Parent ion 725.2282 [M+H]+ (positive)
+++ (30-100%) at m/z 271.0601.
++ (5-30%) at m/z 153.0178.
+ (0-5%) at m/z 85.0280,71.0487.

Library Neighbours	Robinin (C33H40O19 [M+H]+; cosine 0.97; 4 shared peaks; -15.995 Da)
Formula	C33H40O18
Fragments	271.0601 C15H11O5+; 153.0178 C7H5O4+; 85.0280 C4H5O2+
Smiles	CC1OC(OCC2OC(Oc3cc(O)c4c(=O)cc(-c5ccc(O)cc5)oc4c3)C(OC3OC(C)C(O)C(O)C3O)C(O)C2O)C(O)C(O)C1O
Name	Ligustroflavone
Reported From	Ligustrum vulgare
Instrument	Orbitrap ID-X
Collision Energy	NCE 60
